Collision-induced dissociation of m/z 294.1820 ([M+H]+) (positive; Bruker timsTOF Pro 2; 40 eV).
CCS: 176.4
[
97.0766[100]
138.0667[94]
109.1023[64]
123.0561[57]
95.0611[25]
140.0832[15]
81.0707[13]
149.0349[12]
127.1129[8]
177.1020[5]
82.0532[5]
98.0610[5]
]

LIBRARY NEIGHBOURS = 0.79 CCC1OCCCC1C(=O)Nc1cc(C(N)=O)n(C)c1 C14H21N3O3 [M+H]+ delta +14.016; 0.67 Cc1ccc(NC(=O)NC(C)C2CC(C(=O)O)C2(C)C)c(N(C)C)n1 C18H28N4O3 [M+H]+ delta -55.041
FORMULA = C15H23N3O3
PRECURSOR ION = C15H24N3O3+
FRAGMENTS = 138.0667 C6H8N3O+, 109.1023 C8H13+, 97.0766 C5H9N2+
SMILES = CC(C)C1OCCCC1C(=O)Nc1cc(C(N)=O)n(C)c1
